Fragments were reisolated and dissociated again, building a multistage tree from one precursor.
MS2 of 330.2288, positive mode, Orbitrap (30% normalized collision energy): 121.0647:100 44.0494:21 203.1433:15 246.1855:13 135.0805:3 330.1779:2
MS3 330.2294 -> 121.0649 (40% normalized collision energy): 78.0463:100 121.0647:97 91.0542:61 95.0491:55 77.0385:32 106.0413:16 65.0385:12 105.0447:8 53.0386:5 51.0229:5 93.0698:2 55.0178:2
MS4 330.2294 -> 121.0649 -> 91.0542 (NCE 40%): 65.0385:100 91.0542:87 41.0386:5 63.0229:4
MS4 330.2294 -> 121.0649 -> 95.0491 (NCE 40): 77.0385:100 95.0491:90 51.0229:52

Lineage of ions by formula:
C18H28N5O+ -(C10H19N5)-> C8H9O+ -(CH2O)-> C7H7+
C18H28N5O+ -(C10H19N5)-> C8H9O+ -(C2H2)-> C6H7O+
Adduct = [M+H]+
Formula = C18H27N5O
Smiles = COc1ccc(C2(CNC(C)c3nnnn3C)CCCCC2)cc1
